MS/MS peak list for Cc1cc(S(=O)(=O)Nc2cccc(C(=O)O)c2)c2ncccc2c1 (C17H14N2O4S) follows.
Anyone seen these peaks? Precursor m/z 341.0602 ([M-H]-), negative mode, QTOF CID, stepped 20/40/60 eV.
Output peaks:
91.043; 6% | 92.051; 17% | 135.033; 5% | 136.040; 5% | 141.059; 29% | 142.066; 16% | 158.061; 18% | 205.021; 26% | 233.108; 9% | 249.103; 22% | 297.071; 14% | 341.060; 100%
